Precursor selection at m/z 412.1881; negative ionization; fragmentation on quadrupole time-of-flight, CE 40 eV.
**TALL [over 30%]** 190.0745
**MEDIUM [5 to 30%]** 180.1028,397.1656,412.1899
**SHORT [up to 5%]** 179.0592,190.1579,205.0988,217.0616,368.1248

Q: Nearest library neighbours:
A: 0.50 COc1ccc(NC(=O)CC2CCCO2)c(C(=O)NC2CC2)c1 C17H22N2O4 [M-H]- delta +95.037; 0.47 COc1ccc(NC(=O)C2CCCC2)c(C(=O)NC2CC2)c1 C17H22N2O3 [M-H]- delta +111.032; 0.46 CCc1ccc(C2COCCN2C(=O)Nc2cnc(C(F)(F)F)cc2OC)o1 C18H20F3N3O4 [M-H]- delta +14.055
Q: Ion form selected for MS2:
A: [M-H]-
Q: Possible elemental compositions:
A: C22H27N3O5 (+0.7 ppm), C12H28FN9O4S (-3.7 ppm), C22H27F4NO2 (-5.8 ppm), C17H31Cl2F2N5 (+7.1 ppm), C17H30ClF6NO (+8.1 ppm); 95 CHNOPSFCl formulas within 10 ppm
Q: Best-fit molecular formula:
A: C22H27N3O5
Q: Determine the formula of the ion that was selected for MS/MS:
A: C22H26N3O5-
Q: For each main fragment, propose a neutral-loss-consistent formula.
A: 397.1656 C21H23N3O5-; 180.1028 C10H14NO2-
Q: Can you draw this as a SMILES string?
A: CCCc1c(C(=O)Nc2ccc(OC)c(N3CCCC3=O)c2)[nH]c(C)c1C(=O)OC
